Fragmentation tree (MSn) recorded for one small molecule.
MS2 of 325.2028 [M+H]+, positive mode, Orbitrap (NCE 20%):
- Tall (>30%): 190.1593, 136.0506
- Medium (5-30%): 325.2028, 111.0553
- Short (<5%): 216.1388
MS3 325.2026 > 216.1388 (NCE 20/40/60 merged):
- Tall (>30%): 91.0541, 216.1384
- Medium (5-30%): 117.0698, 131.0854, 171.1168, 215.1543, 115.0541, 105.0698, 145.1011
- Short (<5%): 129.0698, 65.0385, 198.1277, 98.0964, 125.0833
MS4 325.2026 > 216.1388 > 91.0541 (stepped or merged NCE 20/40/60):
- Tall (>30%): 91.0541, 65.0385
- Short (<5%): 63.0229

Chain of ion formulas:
C19H25N4O+ -(C5H7N3)-> C14H18NO+ -(C7H11NO)-> C7H7+
Question: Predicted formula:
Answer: C19H24N4O
Question: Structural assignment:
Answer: Cc1nnccc1NC(=O)N1CCC(CCc2ccccc2)CC1
